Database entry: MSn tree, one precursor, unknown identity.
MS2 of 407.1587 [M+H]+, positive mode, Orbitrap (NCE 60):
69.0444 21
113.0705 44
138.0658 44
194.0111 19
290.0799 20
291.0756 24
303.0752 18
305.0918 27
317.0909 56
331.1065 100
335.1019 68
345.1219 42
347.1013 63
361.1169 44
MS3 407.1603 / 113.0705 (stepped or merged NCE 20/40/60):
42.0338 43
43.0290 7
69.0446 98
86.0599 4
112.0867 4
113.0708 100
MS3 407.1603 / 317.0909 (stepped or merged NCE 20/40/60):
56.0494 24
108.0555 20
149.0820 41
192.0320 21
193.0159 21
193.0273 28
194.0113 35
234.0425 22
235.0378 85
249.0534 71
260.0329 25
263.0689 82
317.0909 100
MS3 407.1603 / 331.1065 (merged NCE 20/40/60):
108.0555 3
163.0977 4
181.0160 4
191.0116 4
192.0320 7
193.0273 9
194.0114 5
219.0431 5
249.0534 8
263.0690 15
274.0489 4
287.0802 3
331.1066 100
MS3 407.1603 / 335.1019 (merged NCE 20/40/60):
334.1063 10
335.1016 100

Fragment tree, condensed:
C18H24ClN6O3+, minus C4H10O2 gives C14H14ClN6O+
C18H24ClN6O3+, minus C3H8O2 gives C15H16ClN6O+
C18H24ClN6O3+, minus C4H8O gives C14H16ClN6O2+
1. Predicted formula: C18H23ClN6O3
2. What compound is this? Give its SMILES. COc1ccc(Cl)cc1Nc1nc(N2CCOCC2)nc(N2CCOCC2)n1
